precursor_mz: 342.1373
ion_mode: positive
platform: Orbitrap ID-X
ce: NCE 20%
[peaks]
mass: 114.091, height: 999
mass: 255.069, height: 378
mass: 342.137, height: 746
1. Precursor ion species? [M+H]+
2. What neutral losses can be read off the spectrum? C4H9NO (morpholine) to 255.069
3. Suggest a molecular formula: C17H19N5OS
4. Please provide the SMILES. c1ccc(-c2cc(SCCN3CCOCC3)n3ncnc3n2)cc1
5. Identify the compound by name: 4-)2-)(5-Phenyl-)1,2,4(triazolo)1,5-a(pyrimidin-7-yl)sulfanyl(ethyl(morpholine
